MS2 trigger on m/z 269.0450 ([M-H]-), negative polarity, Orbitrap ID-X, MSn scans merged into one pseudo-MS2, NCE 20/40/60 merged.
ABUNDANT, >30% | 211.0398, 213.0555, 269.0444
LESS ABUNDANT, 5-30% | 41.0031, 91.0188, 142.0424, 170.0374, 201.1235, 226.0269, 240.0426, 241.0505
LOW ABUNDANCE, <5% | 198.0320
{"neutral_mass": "270.0528", "precursor_ion": "C15H9O5-", "fragments": "241.0505 C14H9O4-; 91.0188 C6H3O-", "neutral_losses": "CO (carbon monoxide) to 241.0505", "formula": "C15H10O5", "rdbe": "11", "class": "Isoflavonoids", "np_class": "Shikimates and Phenylpropanoids / Isoflavonoids / Isoflavones", "groups": "phenol; benzene ring", "name": "3',4',7-Trihydroxyisoflavone", "smiles": "O=c1c(-c2ccc(O)c(O)c2)coc2cc(O)ccc12"}
